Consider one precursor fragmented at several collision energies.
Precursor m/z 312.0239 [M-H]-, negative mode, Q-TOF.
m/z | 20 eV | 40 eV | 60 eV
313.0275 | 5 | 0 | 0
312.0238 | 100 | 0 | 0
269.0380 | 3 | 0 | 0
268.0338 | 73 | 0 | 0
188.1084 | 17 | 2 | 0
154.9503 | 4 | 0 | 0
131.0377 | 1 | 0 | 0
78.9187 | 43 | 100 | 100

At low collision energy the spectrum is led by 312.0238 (C13H15BrNO3-); at high energy, 78.9187 (Br-) takes over.
MolecularFormula:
C13H16BrNO3
Can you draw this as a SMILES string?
CC(C)CC(NC(=O)c1cccc(Br)c1)C(=O)O
